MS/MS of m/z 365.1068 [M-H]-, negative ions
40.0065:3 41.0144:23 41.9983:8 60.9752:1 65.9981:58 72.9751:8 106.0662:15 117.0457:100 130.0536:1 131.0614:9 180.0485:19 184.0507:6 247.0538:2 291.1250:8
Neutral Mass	366.1150
Formula	C19H18N4O2S
Smiles	Cc1ccc(NC(=O)CSc2nc(=O)cc(N)n2-c2ccccc2)cc1
Instrument	Orbitrap ID-X, MSn scans merged into one pseudo-MS2
Collision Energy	stepped or merged NCE 15/20/40/60
